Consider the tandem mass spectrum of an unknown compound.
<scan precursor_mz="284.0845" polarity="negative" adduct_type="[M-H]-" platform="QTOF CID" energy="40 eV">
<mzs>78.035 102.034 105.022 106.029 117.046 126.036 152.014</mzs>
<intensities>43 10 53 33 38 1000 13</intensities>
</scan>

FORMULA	C15H12FN3O2
SMILES	O=C(Cn1ncc2ccccc21)Nc1c(O)cccc1F
